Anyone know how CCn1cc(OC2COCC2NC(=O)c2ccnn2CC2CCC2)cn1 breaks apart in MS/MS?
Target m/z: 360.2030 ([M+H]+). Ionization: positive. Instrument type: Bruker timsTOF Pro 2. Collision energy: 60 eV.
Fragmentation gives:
85.0403 (6) = C3H5N2O+ | 95.0248 (100) = C4H3N2O+ | 97.0406 (11) = C4H5N2O+ | 107.0612 (4) = C6H7N2+ | 113.0721 (13) = C5H9N2O+ | 125.0722 (7) = C6H9N2O+ | 135.0563 (4) = C7H7N2O+ | 164.0827 (6) = C8H10N3O+
